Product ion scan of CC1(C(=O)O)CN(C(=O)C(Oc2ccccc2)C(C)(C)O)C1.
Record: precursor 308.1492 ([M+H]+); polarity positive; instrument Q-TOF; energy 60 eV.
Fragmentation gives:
77.0396; I=44 C6H5+
79.0550; I=16 C6H7+
82.0660; I=28 C5H8N+
83.0499; I=31 C5H7O+
91.0551; I=100 C7H7+
105.0703; I=24 C8H9+
107.0497; I=33 C7H7O+
110.0605; I=30 C6H8NO+
128.0627; I=30 C10H8+
131.0497; I=23 C9H7O+
132.0577; I=35 C9H8O+
160.0524; I=42 C10H8O2+
CCS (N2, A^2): 168.3
